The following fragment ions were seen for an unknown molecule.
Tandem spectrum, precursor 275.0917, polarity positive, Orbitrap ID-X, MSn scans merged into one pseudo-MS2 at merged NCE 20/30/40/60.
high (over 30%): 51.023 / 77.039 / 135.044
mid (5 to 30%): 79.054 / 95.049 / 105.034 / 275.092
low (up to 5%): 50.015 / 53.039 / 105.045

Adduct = [M+H]+
Formula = C15H14O5
Smiles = COc1cc(CCc2ccc3c(c2)OCO3)oc(=O)c1
Name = 6-[2-(1,3-benzodioxol-5-yl)ethyl]-4-methoxypyran-2-one
